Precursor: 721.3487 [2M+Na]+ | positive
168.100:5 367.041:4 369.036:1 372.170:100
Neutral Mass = 349.1802
Formula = C18H24FN3O3
Fragments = 372.170 C18H24FN3NaO3+, 168.100 C7H15NNaO2+
Smiles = CC(O)CC1COCCN1C(=O)NCCc1c[nH]c2cc(F)ccc12
Instrument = Bruker timsTOF Pro 2
Collision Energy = 20/40/60 eV combined
Ccs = 252.3
